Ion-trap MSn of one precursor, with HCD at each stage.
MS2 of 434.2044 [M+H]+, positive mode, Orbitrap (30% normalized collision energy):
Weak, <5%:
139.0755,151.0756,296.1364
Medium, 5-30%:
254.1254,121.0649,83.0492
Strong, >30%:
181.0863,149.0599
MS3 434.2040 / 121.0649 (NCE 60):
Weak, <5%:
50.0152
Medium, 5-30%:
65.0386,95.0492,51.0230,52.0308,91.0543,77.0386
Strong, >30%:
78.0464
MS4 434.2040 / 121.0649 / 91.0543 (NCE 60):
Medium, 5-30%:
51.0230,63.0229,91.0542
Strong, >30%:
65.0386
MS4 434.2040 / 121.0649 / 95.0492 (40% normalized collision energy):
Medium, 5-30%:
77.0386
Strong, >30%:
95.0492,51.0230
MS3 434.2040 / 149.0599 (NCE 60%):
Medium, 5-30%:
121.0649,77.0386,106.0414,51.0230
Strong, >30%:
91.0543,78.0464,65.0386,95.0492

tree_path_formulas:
C20H28N5O6+, minus C12H19N5O5 gives C8H9O+, minus CH2O gives C7H7+
C20H28N5O6+, minus C12H19N5O5 gives C8H9O+, minus C2H2 gives C6H7O+
C20H28N5O6+, minus C11H19N5O4 gives C9H9O2+
Question: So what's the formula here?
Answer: C20H27N5O6
Question: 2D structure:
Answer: COCCn1c(NC(CO)c2ccc(OC)c(OC)c2)nc2c1c(=O)n(C)c(=O)n2C
Question: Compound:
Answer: Sdz mks 492
